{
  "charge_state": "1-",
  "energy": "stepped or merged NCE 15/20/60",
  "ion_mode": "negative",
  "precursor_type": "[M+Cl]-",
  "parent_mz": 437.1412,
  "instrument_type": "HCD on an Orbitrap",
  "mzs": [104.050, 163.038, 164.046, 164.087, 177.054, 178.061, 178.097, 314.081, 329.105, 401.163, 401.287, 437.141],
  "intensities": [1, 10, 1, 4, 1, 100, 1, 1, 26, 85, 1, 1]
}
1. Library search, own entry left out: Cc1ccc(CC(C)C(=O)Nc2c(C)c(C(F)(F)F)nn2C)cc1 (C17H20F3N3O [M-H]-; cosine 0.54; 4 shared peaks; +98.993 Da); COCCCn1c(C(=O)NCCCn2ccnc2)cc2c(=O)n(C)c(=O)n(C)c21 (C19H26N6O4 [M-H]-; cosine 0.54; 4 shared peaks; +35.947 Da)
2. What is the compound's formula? C20H23FN4O4
3. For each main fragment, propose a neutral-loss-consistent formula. 401.163 C20H22FN4O4-, 178.061 C8H8N3O2-
4. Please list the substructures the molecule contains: amide; methoxy; benzene ring; pyrimidine; aryl fluoride
5. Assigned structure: COCCCn1c(C(=O)Nc2ccc(C)c(F)c2)cc2c(=O)n(C)c(=O)n(C)c21
